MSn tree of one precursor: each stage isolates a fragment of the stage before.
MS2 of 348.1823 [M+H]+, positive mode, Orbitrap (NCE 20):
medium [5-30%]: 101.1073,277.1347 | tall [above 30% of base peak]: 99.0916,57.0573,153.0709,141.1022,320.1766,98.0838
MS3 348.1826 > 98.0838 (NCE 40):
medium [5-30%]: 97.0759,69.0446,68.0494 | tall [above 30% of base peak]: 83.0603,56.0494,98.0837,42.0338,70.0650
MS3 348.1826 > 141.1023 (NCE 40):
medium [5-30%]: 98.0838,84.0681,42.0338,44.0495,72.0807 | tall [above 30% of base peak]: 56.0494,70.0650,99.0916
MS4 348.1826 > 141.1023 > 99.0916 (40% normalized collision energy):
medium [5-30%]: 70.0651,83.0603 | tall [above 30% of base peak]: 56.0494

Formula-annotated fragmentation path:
C17H23FN5O2+ -(C12H13FN3O2)-> C5H10N2+
C17H23FN5O2+ -(C10H10FN3O)-> C7H13N2O+ -(C2H2O)-> C5H11N2+
Formula: C17H22FN5O2
Smiles: CCOc1ccc(-c2cn(CC(=O)N3CCN(C)CC3)nn2)cc1F
